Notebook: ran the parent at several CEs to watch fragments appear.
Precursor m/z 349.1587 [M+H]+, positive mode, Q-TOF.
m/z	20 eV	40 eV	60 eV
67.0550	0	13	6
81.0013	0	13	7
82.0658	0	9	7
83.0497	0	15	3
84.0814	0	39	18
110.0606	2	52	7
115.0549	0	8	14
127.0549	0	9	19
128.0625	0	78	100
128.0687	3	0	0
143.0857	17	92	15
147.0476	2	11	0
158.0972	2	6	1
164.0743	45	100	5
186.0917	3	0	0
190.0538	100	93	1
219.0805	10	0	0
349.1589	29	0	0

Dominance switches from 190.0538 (C7H12NO3S+) to 128.0625 (C10H8+) across the collision energy range.
Fragments	190.0538 C7H12NO3S+, 164.0743 C6H14NO2S+, 147.0476 C6H11O2S+, 143.0857 C11H11+, 128.0625 C10H8+, 127.0549 C10H7+, 115.0549 C9H7+, 110.0606 C6H8NO+
Formula	C18H24N2O3S
Smiles	CS(=O)(=O)CC1CCN(C(=O)NCC2C3Cc4ccccc4C23)C1
